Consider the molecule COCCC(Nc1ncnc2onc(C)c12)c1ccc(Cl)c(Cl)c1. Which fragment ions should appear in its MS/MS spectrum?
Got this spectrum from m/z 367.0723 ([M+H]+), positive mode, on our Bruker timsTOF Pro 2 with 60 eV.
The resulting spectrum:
79.0293 19
81.0453 6
82.0297 12
89.0389 3
96.0557 2
107.0248 100
109.0399 2
115.0550 11
123.0005 7 C7H4Cl+
124.0074 4 C7H5Cl+
124.0511 8
149.0157 4 C9H6Cl+
150.0240 7 C9H7Cl+
151.0626 6
158.9770 90 C7H5Cl2+
172.9930 4 C8H7Cl2+
